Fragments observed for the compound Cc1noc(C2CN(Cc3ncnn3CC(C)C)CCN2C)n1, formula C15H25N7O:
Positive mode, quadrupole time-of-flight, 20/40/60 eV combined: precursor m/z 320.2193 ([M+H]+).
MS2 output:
S (above 30% of base peak): 111.0922 [C6H11N2+], 236.1875 [C12H22N5+]
M (5-30%): 82.0657 [C5H8N+], 83.0622 [C4H7N2+], 195.1245 [C9H15N4O+]
W (below 5%): 154.0979 [C7H12N3O+]
